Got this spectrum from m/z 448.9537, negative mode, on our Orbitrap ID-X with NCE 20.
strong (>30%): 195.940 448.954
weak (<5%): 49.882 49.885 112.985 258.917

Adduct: [M-H]-
Elemental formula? C14H10BrF3N4O3S
Fragment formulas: 258.917 C7H4BrN2O2S-
Annotation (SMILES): N#Cc1cc(Br)cc(S(=O)(=O)NC(=O)Cc2ccn(CC(F)(F)F)n2)c1
